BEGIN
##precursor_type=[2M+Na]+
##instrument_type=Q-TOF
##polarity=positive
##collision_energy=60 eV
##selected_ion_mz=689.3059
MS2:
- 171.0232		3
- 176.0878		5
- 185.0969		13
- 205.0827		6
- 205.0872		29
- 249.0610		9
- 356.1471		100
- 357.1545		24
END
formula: C18H23NO5
smiles: c12cccc(NC(=O)CC3(CC(=O)O)CCCCC3)c1OCCO2
